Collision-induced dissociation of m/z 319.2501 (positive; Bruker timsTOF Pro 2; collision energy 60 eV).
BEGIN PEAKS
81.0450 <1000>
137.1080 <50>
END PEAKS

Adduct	[M+H]+
Formula	C18H30N4O
Fragments	137.1080 C8H13N2+, 81.0450 C4H5N2+
Smiles	C(C1CCCN1Cc1cnn(CC(C)C)c1)N(C(C)=O)C1CC1
